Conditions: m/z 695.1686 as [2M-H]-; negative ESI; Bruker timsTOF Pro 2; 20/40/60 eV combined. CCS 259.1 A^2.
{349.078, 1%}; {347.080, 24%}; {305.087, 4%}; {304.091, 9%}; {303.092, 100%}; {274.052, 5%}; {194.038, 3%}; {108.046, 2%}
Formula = C17H17ClN2O4
Fragments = 347.080 C17H16ClN2O4-
Rdbe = 10
Smiles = CCC(NC(=O)c1ccc(=O)n(C)c1)(C(=O)O)c1ccc(Cl)cc1
